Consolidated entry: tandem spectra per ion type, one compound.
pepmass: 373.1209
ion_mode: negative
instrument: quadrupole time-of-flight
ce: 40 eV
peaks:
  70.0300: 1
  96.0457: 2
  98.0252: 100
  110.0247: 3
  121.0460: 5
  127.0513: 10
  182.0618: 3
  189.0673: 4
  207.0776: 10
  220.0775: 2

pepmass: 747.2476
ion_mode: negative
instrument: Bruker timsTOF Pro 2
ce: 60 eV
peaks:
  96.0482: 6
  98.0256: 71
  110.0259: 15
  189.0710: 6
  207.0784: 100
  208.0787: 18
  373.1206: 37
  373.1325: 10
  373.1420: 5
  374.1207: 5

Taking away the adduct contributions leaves 374.1282 from 373.1209 as [M-H]-; 374.1274 from 747.2476 as [2M-H]-.
formula	C19H19FN2O5
fragments	from the [M-H]- precursor, 207.0776 C10H11N2O3-, 189.0673 C10H9N2O2-, 127.0513 C5H7N2O2-, 121.0460 C8H6F-, 98.0252 C4H4NO2-
smiles	O=C(O)CC(NC(=O)C1CC(=O)N(Cc2ccco2)C1)c1ccc(F)cc1
